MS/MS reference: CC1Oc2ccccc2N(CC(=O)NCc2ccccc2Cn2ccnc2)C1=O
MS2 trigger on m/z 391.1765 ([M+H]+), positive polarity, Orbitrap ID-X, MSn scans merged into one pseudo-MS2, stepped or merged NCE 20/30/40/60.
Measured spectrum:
65.039;27 <C5H5+>
91.054;17 <C7H7+>
120.044;69 <C7H6NO+>
120.081;51 <C8H10N+>
148.076;100 <C9H10NO+>
176.071;50 <C10H10NO2+>
204.066;27 <C11H10NO3+>
391.176;16 <C22H23N4O3+>
